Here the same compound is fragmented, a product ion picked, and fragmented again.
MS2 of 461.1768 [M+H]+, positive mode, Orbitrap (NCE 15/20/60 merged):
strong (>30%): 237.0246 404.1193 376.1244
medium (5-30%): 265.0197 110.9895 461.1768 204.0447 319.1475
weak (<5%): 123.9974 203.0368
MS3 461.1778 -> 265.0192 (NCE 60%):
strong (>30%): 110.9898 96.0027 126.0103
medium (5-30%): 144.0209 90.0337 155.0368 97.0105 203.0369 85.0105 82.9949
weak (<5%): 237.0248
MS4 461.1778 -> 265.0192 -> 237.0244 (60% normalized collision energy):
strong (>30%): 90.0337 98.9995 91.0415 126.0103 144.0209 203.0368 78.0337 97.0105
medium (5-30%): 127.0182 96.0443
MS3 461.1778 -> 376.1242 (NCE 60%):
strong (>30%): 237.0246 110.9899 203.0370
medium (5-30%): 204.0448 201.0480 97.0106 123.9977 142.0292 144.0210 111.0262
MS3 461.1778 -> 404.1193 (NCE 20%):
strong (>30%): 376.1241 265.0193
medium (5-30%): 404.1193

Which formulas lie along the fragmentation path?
C23H30ClN4O2S+ -(C11H20N2O)-> C12H10ClN2OS+ -(CO)-> C11H10ClN2S+
C23H30ClN4O2S+ -(C4H7NO)-> C19H23ClN3OS+
C23H30ClN4O2S+ -(C3H7N)-> C20H23ClN3O2S+
- Which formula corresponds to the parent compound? C23H29ClN4O2S
- Annotated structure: Cc1ncc(Cl)cc1NCc1ccc(C(=O)NC(CC2CCCC2)C(=O)NC2CC2)s1
